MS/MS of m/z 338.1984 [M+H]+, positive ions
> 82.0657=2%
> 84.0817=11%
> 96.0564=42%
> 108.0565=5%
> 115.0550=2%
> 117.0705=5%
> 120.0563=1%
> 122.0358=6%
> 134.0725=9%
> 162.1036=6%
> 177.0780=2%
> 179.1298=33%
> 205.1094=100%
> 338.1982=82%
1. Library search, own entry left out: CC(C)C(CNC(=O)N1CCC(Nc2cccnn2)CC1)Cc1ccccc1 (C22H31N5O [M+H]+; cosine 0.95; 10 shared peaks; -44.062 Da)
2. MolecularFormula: C19H23N5O
3. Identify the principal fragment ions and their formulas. 205.1094 C10H13N4O+; 179.1298 C9H15N4+; 162.1036 C9H12N3+; 134.0725 C7H8N3+; 117.0705 C9H9+; 108.0565 C5H6N3+; 96.0564 C4H6N3+; 84.0817 C5H10N+
4. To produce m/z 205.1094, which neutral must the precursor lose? C9H11N
5. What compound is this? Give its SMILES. C(=O)(NC1Cc2ccccc2C1)N1CCC(Nc2cccnn2)CC1
6. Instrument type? Bruker timsTOF Pro 2
7. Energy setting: 20/40/60 eV combined
8. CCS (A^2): 181.2
